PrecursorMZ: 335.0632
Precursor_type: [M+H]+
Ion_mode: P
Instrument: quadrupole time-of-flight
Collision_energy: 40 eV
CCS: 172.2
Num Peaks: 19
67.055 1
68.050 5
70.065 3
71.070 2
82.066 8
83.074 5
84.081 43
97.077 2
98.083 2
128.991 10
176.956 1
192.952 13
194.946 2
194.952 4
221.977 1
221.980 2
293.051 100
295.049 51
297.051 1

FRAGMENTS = 293.051 C11H15ClFN2O2S+; 192.952 C6H3ClFO2S+; 84.081 C5H10N+
FORMULA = C13H16ClFN2O3S
RDBE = 6
SMILES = CC(=O)N1CCC(CNS(=O)(=O)c2cc(F)cc(Cl)c2)C1
